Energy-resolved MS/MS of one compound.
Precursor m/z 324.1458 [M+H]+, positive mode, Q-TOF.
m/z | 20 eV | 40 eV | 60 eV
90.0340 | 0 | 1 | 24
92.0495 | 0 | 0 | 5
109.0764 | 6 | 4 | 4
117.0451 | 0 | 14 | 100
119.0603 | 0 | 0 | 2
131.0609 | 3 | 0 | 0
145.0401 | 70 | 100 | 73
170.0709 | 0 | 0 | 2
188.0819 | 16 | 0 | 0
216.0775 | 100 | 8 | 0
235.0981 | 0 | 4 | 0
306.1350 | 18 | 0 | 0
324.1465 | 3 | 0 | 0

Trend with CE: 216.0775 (C11H10N3O2+) dominant early, 117.0451 (C7H5N2+) dominant late.
FRAGMENTS: 306.1350 C17H16N5O+; 216.0775 C11H10N3O2+; 188.0819 C10H10N3O+; 145.0401 C8H5N2O+; 117.0451 C7H5N2+; 90.0340 C6H4N+
FORMULA: C17H17N5O2
SMILES: Cc1ccc(NC(=O)CN(C)C(=O)c2ccc3[nH]cnc3c2)nc1
